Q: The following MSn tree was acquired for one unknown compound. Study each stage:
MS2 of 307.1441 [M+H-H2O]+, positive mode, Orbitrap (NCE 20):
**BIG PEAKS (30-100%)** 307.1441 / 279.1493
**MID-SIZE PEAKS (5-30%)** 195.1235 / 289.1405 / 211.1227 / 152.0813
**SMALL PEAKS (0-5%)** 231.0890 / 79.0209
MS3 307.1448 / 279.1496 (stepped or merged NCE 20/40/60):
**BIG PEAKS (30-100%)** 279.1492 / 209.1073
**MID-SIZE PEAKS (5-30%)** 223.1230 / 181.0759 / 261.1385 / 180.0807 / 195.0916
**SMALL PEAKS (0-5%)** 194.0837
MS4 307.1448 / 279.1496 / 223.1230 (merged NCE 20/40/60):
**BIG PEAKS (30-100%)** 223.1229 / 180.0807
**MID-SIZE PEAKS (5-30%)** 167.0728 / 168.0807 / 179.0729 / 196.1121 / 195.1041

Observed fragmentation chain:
C19H19N2O2+, minus CO gives C18H19N2O+, minus C3H4O gives C15H15N2+
{"formula": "C19H20N2O3", "smiles": "CCn1c2ccccc2c2cc(NC(=O)CCCC(=O)O)ccc21", "name": "5-[(9-ethyl-9H-carbazol-3-yl)amino]-5-oxopentanoic acid"}
